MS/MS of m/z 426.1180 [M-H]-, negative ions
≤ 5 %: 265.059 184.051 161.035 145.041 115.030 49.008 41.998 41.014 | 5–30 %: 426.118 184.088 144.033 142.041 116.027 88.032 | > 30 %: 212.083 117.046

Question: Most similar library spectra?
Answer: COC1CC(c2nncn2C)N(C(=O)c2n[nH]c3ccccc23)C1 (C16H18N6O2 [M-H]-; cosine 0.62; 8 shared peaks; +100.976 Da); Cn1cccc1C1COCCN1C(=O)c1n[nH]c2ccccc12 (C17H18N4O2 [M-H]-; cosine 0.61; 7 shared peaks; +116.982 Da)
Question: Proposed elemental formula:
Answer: C21H16F3N5O2
Question: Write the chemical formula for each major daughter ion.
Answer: 212.083 C12H10N3O-, 184.088 C11H10N3-, 142.041 C8H4N3-, 117.046 C7H5N2-, 41.998 CNO-
Question: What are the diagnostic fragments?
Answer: 41.998 = cyanate
Question: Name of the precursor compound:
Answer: 3-(2-{3-[3-(TRIFLUOROMETHYL)PHENYL]-1,2,4-OXADIAZOL-5-YL}PYRROLIDINE-1-CARBONYL)-1H-INDAZOLE
Question: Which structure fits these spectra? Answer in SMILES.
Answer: O=C(c1n[nH]c2ccccc12)N1CCCC1c1nc(-c2cccc(C(F)(F)F)c2)no1
Question: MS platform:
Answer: Orbitrap ID-X, MSn scans merged into one pseudo-MS2
Question: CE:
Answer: merged NCE 20/30/40/60
